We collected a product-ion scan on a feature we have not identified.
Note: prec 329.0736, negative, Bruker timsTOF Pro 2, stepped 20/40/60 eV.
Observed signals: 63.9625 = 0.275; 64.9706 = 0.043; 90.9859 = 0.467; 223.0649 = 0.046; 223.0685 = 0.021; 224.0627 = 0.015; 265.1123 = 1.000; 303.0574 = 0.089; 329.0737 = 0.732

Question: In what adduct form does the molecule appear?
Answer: [M-H]-
Question: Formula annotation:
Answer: C14H19ClN2O3S
Question: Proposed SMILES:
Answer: O=C(CN1CCCS(=O)(=O)CC1)NCc1ccc(Cl)cc1
